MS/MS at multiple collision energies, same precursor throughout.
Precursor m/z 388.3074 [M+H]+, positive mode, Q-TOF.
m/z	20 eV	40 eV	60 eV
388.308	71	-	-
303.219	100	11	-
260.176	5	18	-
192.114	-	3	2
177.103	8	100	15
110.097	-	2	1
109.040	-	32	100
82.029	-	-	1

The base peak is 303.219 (C17H27N4O+) when the collision energy is low and 109.040 (C5H5N2O+) when it is high.
Q: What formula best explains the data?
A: C22H37N5O
Q: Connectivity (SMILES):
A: Cc1c(C(=O)NCC2(N3CCCCC3)CCN(C)CC2)cnn1C1CCCC1
